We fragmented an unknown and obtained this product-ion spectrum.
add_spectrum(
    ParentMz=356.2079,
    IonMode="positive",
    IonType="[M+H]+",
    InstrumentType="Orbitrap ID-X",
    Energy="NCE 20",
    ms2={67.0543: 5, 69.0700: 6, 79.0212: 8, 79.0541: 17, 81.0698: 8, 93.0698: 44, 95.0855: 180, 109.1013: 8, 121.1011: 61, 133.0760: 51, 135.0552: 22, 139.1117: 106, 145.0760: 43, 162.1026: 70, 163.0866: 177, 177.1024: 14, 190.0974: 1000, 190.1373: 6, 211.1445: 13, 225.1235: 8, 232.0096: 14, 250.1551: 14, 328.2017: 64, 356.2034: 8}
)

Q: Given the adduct [M+H]+, what is the neutral mass? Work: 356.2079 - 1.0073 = 355.2006 Da.
Considering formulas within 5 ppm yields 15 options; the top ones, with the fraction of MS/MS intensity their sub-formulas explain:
C19H25N5O2 -0.6 ppm, 98%
C19H33NOS2 +0.8 ppm, 23%
C10H27FN9O2P -0.9 ppm, 27%
C14H26ClN9 +1.8 ppm, 29%
C16H26FN5O3 -3.8 ppm, 95%
Tie-break: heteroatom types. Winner C19H25N5O2 (-0.6 ppm, RDBE 10); runner-up C16H26FN5O3 needs more element kinds.
Assign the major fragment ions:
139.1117 C9H15O+, loss of C10H11N5O
121.1011 C9H13+, loss of C10H13N5O2
95.0855 C7H11+, loss of C12H15N5O2
93.0698 C7H9+, loss of C12H17N5O2
Substructures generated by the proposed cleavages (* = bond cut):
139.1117 *C1CCCC12CCOCC2
93.0698 *c1ccc(C)cc1
The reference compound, Cc1ccc(-c2nnn(CC(=O)NC3CCCC34CCOCC4)n2)cc1, has the formula C19H25N5O2.
